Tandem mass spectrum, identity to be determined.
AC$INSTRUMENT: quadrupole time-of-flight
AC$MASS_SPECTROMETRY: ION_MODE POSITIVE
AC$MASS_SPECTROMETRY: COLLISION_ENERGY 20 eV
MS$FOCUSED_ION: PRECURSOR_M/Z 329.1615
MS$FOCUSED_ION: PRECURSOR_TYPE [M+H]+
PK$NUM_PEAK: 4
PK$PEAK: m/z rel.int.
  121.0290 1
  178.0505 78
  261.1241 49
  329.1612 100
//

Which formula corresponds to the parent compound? C17H20N4O3. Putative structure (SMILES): NC(=O)COc1ccc(C(=O)N2CCCC(n3ccnc3)C2)cc1.
